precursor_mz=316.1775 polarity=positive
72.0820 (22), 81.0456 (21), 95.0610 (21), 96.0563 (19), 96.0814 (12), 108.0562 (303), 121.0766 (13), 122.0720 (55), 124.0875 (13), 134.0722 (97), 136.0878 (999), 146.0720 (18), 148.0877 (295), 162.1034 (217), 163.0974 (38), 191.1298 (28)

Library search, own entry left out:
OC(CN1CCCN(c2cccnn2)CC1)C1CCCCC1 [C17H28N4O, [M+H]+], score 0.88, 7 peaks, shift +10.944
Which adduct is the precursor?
[M+H]+
State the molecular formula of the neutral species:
C16H21N5O2
Determine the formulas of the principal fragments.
148.0877 C8H10N3+, 136.0878 C7H10N3+, 108.0562 C5H6N3+
Lost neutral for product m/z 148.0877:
C8H12N2O2
Index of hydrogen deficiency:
9
Enter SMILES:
c1cnnc(N2CCCN(Cc3noc4c3COCC4)CC2)c1
What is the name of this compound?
1-({4H,6H,7H-pyrano[3,4-d][1,2]oxazol-3-yl}methyl)-4-(pyridazin-3-yl)-1,4-diazepane
Instrument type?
Bruker timsTOF Pro 2
Which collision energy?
40 eV
Collision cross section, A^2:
171.7
